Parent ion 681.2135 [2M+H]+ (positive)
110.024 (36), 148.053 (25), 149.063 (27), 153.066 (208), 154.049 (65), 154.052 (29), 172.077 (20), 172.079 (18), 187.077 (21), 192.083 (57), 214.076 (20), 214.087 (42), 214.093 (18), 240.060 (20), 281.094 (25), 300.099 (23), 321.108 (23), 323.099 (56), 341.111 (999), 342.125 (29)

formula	C16H15F3N2O3
rdbe	9
name	4-(5-methyl-1,2-oxazole-3-carbonyl)-2-[2-(trifluoromethyl)phenyl]morpholine
smiles	Cc1cc(C(=O)N2CCOC(c3ccccc3C(F)(F)F)C2)no1
instrument	Bruker timsTOF Pro 2
collision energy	stepped 20/40/60 eV
ccs	248.4
